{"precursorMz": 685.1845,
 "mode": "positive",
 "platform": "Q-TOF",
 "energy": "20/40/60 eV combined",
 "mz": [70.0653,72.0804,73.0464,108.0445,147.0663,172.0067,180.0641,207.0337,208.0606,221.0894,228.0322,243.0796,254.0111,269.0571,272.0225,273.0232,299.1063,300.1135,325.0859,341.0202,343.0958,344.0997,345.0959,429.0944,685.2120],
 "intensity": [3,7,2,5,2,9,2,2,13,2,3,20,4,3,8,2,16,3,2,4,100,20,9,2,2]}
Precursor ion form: [2M+H]+. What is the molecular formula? C14H18N2O6S. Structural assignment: CC(C(=O)O)C(=O)Nc1cc(S(=O)(=O)N2CCCC2)ccc1O.
